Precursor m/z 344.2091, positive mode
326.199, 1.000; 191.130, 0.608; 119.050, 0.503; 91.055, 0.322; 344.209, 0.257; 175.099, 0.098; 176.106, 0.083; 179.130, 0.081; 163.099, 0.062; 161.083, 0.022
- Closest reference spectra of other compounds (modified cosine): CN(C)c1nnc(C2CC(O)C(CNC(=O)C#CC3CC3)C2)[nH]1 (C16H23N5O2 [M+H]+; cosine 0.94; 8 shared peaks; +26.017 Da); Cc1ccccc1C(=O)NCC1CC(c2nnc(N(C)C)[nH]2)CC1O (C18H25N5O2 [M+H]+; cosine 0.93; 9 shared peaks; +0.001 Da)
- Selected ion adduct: [M+H]+
- Which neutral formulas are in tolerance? C17H30ClN3O2 (-2.4 ppm), C18H25N5O2 (+2.9 ppm), C13H31FN3O4P (-5.2 ppm), C15H29N5O2S (-6.9 ppm); 27 CHNOPSFCl formulas within 10 ppm
- State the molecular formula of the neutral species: C18H25N5O2
- What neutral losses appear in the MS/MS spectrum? H2O (water) to 326.199
- What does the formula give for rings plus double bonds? 9
- Structure, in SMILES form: Cc1cccc(C(=O)NCC2CC(c3nnc(N(C)C)[nH]3)CC2O)c1
- Instrument: Bruker timsTOF Pro 2
- Energy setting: stepped 20/40/60 eV
- Collision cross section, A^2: 186.3
